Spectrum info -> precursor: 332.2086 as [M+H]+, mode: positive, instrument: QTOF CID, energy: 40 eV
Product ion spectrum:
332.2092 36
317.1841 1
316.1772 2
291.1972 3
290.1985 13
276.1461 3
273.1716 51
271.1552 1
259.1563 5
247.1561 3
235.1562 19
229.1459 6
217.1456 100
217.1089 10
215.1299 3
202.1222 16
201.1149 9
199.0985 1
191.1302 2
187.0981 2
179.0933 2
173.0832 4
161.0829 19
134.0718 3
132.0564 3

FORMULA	C17H25N5O2
SMILES	CC(=O)NCC1CN(c2nccn3nc(C(C)(C)C)cc23)CCO1
